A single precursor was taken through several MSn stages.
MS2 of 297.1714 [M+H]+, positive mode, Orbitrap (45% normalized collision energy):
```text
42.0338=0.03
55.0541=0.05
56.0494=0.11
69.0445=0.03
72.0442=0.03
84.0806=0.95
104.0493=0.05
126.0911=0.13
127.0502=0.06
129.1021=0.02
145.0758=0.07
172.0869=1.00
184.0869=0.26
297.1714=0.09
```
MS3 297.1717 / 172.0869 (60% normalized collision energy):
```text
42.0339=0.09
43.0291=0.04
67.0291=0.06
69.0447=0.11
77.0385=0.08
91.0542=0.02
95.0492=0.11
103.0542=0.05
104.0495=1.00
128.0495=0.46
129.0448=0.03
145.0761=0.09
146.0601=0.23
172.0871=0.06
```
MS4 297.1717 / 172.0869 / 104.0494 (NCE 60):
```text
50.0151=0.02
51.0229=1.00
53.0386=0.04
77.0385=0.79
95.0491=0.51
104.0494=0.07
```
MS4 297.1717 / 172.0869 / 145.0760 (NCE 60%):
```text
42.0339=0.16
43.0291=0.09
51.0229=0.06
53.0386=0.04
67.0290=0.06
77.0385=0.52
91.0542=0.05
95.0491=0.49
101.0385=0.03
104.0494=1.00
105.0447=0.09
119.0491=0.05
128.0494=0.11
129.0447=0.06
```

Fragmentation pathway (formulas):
C17H21N4O+, minus C7H11NO gives C10H10N3+, minus CHN gives C9H9N2+
From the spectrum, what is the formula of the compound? C17H20N4O. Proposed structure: C1CC(Nc2cc(-c3ccccc3)ncn2)CCN1C(C)=O. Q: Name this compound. 1-{4-[(6-phenylpyrimidin-4-yl)amino]piperidin-1-yl}ethan-1-one.
